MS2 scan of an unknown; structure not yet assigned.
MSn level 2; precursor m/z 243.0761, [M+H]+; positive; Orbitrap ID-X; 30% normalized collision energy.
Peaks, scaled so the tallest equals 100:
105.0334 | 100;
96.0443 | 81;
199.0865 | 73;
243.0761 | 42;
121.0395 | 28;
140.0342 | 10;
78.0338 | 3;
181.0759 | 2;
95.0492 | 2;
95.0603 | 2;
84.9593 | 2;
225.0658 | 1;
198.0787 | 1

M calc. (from [M+H]+): 243.0761 - 1.0073 = 242.0688 Da
Of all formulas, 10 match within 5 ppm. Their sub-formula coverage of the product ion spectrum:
C13H10N2O3 -1.3 ppm, 99%
C8H11ClN6O +2.2 ppm, 71%
C5H12ClFN6O2 -2.5 ppm, 67%
C7H11N6O2P +2.9 ppm, 71%
m/z 199.0865 fits C13H10N2O3 (as C12H11N2O+) and rules out C8H11ClN6O.
The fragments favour C13H10N2O3 (-1.3 ppm; RDBE 10).
Going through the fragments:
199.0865 C12H11N2O+, loss of carbon dioxide (CO2)
121.0395 C6H5N2O+, loss of C7H6O2
105.0334 C7H5O+, loss of C6H6N2O2; benzoyl
96.0443 C5H6NO+, loss of C8H5NO2
78.0338 C5H4N+, loss of C8H7NO3
Pretty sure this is O=C(Nc1cnccc1C(=O)O)c1ccccc1 - formula checks out as C13H10N2O3.
Other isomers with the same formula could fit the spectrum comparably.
